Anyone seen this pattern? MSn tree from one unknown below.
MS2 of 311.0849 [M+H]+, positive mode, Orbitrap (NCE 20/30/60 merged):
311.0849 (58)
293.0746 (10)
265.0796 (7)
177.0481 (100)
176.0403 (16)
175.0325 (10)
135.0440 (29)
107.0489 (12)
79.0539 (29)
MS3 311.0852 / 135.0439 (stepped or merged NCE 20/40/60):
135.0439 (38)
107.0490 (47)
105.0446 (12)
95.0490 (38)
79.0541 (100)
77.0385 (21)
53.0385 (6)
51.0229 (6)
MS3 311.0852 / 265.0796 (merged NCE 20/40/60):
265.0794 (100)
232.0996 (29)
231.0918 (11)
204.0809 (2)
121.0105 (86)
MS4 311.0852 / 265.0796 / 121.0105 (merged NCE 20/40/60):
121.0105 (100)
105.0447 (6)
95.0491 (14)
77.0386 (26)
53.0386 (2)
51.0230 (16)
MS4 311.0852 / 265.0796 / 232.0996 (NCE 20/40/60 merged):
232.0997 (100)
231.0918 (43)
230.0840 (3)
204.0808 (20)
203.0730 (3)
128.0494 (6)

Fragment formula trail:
C17H15N2O2S+, minus C9H8N2S gives C8H7O2+
C17H15N2O2S+, minus CH2O2 gives C16H13N2S+, minus C9H8N2 gives C7H5S+
C17H15N2O2S+, minus CH2O2 gives C16H13N2S+, minus HS gives C16H12N2+
1. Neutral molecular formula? C17H14N2O2S
2. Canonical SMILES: Cc1nnc(SC(C(=O)O)c2ccccc2)c2ccccc12
